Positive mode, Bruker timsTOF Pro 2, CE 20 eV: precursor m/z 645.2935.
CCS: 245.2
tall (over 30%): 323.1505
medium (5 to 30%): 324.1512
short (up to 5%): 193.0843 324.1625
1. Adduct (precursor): [2M+H]+
2. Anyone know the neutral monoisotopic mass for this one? 322.1430
3. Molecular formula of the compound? C18H18N4O2
